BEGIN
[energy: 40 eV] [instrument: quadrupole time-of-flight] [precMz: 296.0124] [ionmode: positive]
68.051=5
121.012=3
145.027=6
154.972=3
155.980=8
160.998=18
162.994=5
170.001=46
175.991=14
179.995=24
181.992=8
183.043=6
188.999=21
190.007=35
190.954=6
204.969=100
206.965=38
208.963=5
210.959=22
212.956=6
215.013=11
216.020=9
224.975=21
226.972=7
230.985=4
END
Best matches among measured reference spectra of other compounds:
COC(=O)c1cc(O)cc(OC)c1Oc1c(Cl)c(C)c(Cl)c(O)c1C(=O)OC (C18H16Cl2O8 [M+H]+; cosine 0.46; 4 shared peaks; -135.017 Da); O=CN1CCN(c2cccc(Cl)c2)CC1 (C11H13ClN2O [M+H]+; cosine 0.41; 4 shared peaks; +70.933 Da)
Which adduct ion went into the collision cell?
[M+H]+
Candidate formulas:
C11H9ClF3NOS (+2.0 ppm), C11H12ClF2NS2 (-5.6 ppm), C14H5F4NS (-9.4 ppm); 61 CHNOPSFCl formulas within 10 ppm
Suggest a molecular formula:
C11H9ClF3NOS
Write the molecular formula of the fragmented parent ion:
C11H10ClF3NOS+
Determine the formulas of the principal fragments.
224.975 C8H5ClF3S+; 216.020 C10H7F3S+; 215.013 C10H6F3S+; 210.959 C7H3ClF3S+; 204.969 C8H4ClF2S+; 188.999 C8H4F3S+; 179.995 C7H4ClF3+; 145.027 C7H4F3+
m/z 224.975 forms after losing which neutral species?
C3H5NO
Structural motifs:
nitrile; benzene ring; trifluoromethyl; aryl chloride
Canonical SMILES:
N#CCCCS(=O)c1ccc(Cl)c(C(F)(F)F)c1
